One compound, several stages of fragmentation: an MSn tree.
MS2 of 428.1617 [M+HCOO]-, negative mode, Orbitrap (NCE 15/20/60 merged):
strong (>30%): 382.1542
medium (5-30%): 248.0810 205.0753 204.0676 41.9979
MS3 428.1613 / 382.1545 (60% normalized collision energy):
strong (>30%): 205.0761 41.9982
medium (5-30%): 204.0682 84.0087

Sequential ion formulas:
C25H22N3O4-, minus CH2O2 gives C24H20N3O2-
formula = C24H21N3O2
smiles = c1ccccc1CC(CO)NC(=O)c1cc(-c2ccncc2)nc2ccccc12
